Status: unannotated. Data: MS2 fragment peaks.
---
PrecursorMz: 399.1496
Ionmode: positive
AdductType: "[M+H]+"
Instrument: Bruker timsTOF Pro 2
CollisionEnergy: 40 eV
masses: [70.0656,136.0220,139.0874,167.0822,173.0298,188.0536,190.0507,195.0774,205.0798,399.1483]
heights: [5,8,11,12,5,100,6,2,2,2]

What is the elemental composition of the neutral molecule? C20H22N4O3S
Deduced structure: O=C1NC2(CCCC2)C(=O)N1CC(=O)N1CCCC1c1nc2ccccc2s1
Molecule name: 3-{2-[2-(1,3-benzothiazol-2-yl)pyrrolidin-1-yl]-2-oxoethyl}-1,3-diazaspiro[4.4]nonane-2,4-dione
